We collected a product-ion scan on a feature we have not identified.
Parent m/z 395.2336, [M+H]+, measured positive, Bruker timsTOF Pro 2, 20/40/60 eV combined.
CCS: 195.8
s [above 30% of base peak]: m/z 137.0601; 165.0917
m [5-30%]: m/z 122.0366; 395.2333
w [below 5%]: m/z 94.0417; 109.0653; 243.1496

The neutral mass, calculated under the [M+H]+ assumption, is 395.2336 - 1.0073 = 394.2263 Da.
10 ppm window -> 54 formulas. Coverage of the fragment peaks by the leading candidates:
C21H31FN2O4 -1.2 ppm, 100%
C24H30N2O3 +1.7 ppm, 100%
C14H28F2N8O3 +2.7 ppm, 100%
Fragment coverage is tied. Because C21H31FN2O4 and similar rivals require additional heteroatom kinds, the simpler C24H30N2O3 is chosen (+1.7 ppm; RDBE 11).
Reading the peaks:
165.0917 C10H13O2+, loss of C14H18N2O
137.0601 C8H9O2+, loss of C16H22N2O
122.0366 C7H6O2+, loss of C17H25N2O
94.0417 C6H6O+, loss of C18H25N2O2
Cleaved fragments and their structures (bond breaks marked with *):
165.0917 *Cc1ccc(OC)c(OCC)c1
122.0366 *Oc1cc(*)ccc1OC
Assigned: 1-(2-{1-[(3-ethoxy-4-methoxyphenyl)methyl]-2,3-dihydro-1H-indol-3-yl}ethyl)pyrrolidin-2-one / C24H30N2O3 / CCOc1cc(CN2CC(CCN3CCCC3=O)c3ccccc32)ccc1OC
The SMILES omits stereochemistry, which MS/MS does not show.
